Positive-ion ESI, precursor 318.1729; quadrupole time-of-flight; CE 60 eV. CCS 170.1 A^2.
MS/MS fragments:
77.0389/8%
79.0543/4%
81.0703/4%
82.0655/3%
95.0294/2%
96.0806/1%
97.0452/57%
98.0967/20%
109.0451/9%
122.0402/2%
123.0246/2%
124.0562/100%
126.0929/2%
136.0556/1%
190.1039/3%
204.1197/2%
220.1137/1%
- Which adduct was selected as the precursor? [M+H]+
- what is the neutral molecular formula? C16H20FN5O
- Structure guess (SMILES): NC(=O)C(c1ccc(F)cc1)N1CCCCC1Cn1cncn1
